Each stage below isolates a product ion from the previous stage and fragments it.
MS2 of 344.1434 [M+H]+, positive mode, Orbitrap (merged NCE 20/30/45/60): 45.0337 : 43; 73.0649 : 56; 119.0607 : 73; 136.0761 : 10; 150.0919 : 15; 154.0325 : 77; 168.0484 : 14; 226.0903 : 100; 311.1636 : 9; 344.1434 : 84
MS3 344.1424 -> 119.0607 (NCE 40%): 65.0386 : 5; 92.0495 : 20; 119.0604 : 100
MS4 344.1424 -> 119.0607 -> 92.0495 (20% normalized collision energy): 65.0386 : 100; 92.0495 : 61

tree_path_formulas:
C18H22N3O2S+ -(C11H15NO2S)-> C7H7N2+ -(CHN)-> C6H6N+
Identify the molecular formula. C18H21N3O2S
Class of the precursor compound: Organoheterocyclic compounds > Benzimidazoles
SMILES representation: COCCCOc1ccnc(CSc2nc3ccccc3[nH]2)c1C
